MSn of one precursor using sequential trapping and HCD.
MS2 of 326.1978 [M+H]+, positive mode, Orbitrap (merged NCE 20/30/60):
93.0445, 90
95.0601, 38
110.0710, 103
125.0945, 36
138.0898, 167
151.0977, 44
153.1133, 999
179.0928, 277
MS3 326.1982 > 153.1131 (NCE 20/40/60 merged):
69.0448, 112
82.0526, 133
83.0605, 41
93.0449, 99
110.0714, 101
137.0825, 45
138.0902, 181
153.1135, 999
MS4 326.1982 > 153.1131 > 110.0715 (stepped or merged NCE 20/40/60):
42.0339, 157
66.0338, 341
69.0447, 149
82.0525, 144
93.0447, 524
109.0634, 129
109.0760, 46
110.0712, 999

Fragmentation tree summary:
C18H24N5O+ -(C11H11NO)-> C7H13N4+ -(C2H5N)-> C5H8N3+
Q: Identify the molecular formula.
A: C18H23N5O
Q: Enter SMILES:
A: Cc1cc(NC(=O)NC2Cc3ccccc3C2C)c(N(C)C)nn1
Q: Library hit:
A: rac-1-[3-(dimethylamino)-6-methylpyridazin-4-yl]-3-[(1R,2S)-1-methyl-2,3-dihydro-1H-inden-2-yl]urea
